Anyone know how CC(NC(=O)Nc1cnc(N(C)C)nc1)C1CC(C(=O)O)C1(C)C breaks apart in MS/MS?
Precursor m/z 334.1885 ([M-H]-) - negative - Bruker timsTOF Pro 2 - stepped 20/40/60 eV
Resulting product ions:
122.059 8
137.083 5
170.119 100
196.097 2
334.187 8
CCS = 200.3
